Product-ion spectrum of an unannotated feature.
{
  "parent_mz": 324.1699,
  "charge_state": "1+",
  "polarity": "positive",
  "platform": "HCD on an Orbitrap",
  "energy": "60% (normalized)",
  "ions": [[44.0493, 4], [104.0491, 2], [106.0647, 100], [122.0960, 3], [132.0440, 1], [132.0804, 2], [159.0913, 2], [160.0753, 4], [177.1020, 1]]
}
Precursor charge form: [M+H]+
exact_mass_neutral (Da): 323.1634
What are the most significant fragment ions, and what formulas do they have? 160.0753 C10H10NO+; 106.0647 C7H8N+; 44.0493 C2H6N+
Composition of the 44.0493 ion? C2H6N+
Molecular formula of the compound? C19H21N3O2
Which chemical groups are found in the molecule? lactam, urea, benzene ring
Assigned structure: Cc1cc(C)cc(NC(=O)NC2CCN(c3ccccc3)C2=O)c1
Compound: 1-(3,5-DIMETHYLPHENYL)-3-(2-OXO-1-PHENYLPYRROLIDIN-3-YL)UREA
